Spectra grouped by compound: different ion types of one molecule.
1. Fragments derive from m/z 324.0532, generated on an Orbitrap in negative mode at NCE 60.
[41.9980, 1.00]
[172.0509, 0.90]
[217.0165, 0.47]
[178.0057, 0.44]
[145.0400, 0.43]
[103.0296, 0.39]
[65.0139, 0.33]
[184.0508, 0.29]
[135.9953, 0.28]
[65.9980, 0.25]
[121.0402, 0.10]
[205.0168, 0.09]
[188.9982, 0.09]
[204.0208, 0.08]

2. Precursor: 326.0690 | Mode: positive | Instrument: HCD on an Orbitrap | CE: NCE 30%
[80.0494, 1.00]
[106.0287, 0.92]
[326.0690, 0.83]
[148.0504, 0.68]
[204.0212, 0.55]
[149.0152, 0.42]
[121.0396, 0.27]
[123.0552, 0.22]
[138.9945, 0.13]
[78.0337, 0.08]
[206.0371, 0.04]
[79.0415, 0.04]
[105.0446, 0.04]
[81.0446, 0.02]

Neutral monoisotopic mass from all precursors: 325.0605 from 324.0532 as [M-H]-; 325.0617 from 326.0690 as [M+H]+.
What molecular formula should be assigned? C17H12ClN3O2. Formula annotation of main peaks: from the [M-H]- precursor, 217.0165 C11H6ClN2O-, 184.0508 C10H6N3O-, 121.0402 C6H5N2O-, 103.0296 C6H3N2-, 41.9980 CNO-. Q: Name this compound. N'-{(E)-[5-(4-chlorophenyl)furan-2-yl]methylidene}pyridine-3-carbohydrazide. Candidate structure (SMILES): O=C(NN=Cc1ccc(-c2ccc(Cl)cc2)o1)c1cccnc1.
